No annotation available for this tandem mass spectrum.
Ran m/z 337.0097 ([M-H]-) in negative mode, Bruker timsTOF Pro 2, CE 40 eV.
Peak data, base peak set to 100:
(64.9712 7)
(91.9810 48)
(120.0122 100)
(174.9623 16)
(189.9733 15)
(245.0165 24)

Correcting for [M-H]-, the parent compound comes out at 337.0097 + 1.0073 = 338.0170 Da.
There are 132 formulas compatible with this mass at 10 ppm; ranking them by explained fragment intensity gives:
C14H8F2N2O4S -0.9 ppm, 100%
C18H11O3PS +1.0 ppm, 100%
C11H15ClN2O4S2 +2.4 ppm, 100%
Tied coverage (C11H15ClN2O4S2 / C18H11O3PS). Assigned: C11H15ClN2O4S2 | +2.4 ppm | RDBE 5
Going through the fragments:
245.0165 C9H10ClN2O2S-, loss of C2H4O2S
189.9733 C6H5ClNO2S-, loss of C5H9NO2S
174.9623 C6H4ClO2S-, loss of C5H10N2O2S
120.0122 C3H6NO2S-, loss of C8H8ClNO2S
91.9810 CH2NO2S-, loss of C10H12ClNO2S
64.9712 HO2S-, loss of C11H13ClN2O2S
Which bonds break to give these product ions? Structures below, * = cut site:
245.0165 *CN(*)CCNS(=O)(=O)c1cccc(Cl)c1
189.9733 *NS(=O)(=O)c1cccc(Cl)c1
174.9623 *S(=O)(=O)c1cccc(Cl)c1
120.0122 *N1CCCS1(=O)=O
Verdict: O=S(=O)(NCCN1CCCS1(=O)=O)c1cccc(Cl)c1 (formula C11H15ClN2O4S2).
Remember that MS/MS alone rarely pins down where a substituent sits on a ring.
